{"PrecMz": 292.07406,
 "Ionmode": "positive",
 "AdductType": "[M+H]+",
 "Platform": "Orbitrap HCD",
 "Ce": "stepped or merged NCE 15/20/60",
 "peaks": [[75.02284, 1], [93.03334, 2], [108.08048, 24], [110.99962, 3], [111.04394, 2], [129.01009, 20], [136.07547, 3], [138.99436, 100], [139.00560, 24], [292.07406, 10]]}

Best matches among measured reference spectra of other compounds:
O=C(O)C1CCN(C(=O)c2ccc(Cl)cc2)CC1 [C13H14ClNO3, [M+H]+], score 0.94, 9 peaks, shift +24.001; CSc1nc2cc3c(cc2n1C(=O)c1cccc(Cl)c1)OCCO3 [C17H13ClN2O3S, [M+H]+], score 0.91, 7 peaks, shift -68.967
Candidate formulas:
C8H14ClN7OS (-0.4 ppm), C15H14ClNO3 (+1.9 ppm), C14H14NO4P (+2.5 ppm); 22 CHNOPSFCl formulas within 5 ppm
Elemental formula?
C15H14ClNO3
Key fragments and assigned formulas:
138.99436 C7H4ClO+, 136.07547 C8H10NO+, 108.08048 C7H10N+
Assign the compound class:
Organic oxygen compounds > Organooxygen compounds > Carbonyl compounds
Propose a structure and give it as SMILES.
Cc1cc(CC(=O)O)n(C)c1C(=O)c1ccc(Cl)cc1
So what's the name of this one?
zomepirac
